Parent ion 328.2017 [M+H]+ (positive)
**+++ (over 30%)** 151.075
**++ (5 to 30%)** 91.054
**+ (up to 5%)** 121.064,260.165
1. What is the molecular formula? C19H25N3O2
2. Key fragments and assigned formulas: 151.075 C9H11O2+; 121.064 C8H9O+; 91.054 C7H7+
3. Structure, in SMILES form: n1cccn1C1CC2CCC(C1)N2Cc1cc(OC)cc(OC)c1
4. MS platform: Orbitrap ID-X
5. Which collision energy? NCE 60
